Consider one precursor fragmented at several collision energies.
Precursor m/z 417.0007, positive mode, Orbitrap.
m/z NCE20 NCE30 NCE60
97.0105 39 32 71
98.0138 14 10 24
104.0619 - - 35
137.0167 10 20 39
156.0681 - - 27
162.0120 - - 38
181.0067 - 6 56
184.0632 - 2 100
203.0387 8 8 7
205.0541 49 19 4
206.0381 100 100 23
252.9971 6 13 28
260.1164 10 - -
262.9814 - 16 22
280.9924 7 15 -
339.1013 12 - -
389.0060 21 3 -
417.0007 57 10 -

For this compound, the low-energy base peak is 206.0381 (C9H8N3OS+) and the high-energy base peak is 184.0632 (C11H8N2O+).
1. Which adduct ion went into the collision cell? [M+H]+
2. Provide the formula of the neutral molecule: C17H13BrN4O2S
3. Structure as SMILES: O=C1NCCN(C(=O)c2nc3cccnc3s2)C1c1cccc(Br)c1
